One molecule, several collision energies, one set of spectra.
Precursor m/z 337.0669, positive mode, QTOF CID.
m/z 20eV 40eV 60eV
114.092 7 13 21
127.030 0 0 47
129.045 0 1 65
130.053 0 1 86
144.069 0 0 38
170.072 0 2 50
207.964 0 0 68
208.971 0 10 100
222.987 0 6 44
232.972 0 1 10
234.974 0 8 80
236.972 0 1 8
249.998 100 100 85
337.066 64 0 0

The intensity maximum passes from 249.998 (C10H9BrN3+) at low energy to 208.971 (C8H6BrN2+) at high energy.
Give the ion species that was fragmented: [M+H]+
Major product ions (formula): 249.998 C10H9BrN3+, 232.972 C10H6BrN2+, 208.971 C8H6BrN2+, 207.964 C8H5BrN2+, 170.072 C10H8N3+, 130.053 C8H6N2+, 129.045 C8H5N2+, 127.030 C8H3N2+
Which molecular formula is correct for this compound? C14H17BrN4O
Common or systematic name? 5-bromo-N-[2-(morpholin-4-yl)ethyl]-1,7-naphthyridin-8-amine
Annotated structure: Brc1cnc(NCCN2CCOCC2)c2ncccc12
